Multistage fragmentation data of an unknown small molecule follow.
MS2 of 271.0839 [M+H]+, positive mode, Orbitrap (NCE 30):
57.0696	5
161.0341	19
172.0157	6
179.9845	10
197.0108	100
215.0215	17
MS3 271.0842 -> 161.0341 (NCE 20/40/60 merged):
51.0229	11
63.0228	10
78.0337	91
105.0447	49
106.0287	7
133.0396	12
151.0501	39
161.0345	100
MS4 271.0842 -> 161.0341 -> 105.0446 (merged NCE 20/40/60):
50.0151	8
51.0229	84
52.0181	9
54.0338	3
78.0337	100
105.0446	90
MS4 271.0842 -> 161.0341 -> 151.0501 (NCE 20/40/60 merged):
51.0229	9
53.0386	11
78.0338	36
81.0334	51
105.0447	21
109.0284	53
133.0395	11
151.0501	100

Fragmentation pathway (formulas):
C12H16ClN2O3+ -(C4H11ClO)-> C8H5N2O2+ -(C2O2)-> C6H5N2+
Which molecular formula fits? C12H15ClN2O3
What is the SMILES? CC(C)(C)NC(=O)Nc1cc(C(=O)O)ccc1Cl
What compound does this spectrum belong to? 3-[(tert-butylcarbamoyl)amino]-4-chlorobenzoic acid
